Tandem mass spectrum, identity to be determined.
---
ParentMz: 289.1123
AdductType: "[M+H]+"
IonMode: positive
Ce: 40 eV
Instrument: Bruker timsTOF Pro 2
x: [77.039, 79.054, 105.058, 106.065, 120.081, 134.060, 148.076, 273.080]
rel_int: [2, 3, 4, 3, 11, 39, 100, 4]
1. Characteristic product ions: 77.039 = phenyl
2. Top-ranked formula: C14H16N4OS
3. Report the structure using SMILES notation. CN(C)c1ccc(C(=O)Nc2nnc(C3CC3)s2)cc1
4. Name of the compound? N-(5-cyclopropyl-1,3,4-thiadiazol-2-yl)-4-(dimethylamino)benzamide
